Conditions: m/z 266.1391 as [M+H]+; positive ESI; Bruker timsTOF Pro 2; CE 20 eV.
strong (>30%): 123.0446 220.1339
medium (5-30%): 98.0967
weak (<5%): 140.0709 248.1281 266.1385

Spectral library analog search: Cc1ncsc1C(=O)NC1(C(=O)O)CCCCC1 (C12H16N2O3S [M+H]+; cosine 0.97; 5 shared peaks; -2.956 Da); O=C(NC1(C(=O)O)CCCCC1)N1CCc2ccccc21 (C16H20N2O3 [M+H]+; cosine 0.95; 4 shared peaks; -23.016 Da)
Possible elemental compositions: C14H19NO4 (+1.6 ppm), C7H16F5N5 (-2.9 ppm), C8H20N5O3P (+5.5 ppm); 12 CHNOPSFCl formulas within 10 ppm
State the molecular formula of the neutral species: C14H19NO4
Peak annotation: 220.1339 C13H18NO2+; 123.0446 C7H7O2+; 98.0967 C6H12N+
Number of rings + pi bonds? 6
Which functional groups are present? carboxylic acid, amide, furan
Tentative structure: CCc1ccc(C(=O)NC2(C(=O)O)CCCCC2)o1
